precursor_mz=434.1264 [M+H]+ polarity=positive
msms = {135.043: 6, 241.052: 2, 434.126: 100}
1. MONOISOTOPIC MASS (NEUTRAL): 433.1193
2. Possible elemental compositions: C24H20ClN3O3 (-0.5 ppm), C13H19N7O10 (-0.5 ppm), C12H25FN5O7PS (-1.2 ppm), C10H22ClF5N7O2P (+2.3 ppm), C16H26F3NO5S2 (-3.1 ppm); 111 CHNOPSFCl formulas within 5 ppm
3. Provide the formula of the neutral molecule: C24H20ClN3O3
4. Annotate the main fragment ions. 135.043 C8H7O2+
5. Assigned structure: O=C(CCc1c(-c2ccc(Cl)cc2)nc2ccccn12)NCc1ccc2c(c1)OCO2
6. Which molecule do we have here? N-[(2H-1,3-BENZODIOXOL-5-YL)METHYL]-3-[2-(4-CHLOROPHENYL)IMIDAZO[1,2-A]PYRIDIN-3-YL]PROPANAMIDE
7. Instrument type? Orbitrap ID-X
8. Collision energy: NCE 20%
